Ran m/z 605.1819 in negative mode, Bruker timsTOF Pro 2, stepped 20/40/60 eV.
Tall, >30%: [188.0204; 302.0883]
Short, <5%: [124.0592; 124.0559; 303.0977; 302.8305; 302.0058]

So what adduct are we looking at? [2M-H]-. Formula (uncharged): C13H18FNO4S. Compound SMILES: Cc1cc(F)cc(S(=O)(=O)NCC(C(=O)O)C(C)C)c1.
